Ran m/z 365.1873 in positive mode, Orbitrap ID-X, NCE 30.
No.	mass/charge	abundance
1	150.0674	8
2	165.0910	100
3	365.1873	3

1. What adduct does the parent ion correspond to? [M+H]+
2. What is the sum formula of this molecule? C22H24N2O3
3. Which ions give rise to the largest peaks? 165.0910 C10H13O2+, 150.0674 C9H10O2+
4. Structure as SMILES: COc1ccc(CCn2c(C)nc(=O)c(-c3ccccc3)c2C)cc1OC
5. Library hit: 1-[2-(3,4-dimethoxyphenyl)ethyl]-2,6-dimethyl-5-phenyl-4(1H)-pyrimidinone
